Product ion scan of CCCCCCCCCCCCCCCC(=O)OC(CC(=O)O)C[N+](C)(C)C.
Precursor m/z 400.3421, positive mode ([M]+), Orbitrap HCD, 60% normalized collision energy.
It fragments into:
(57.0336, 5); (57.0699, 3); (60.0808, 9); (85.0285, 100)
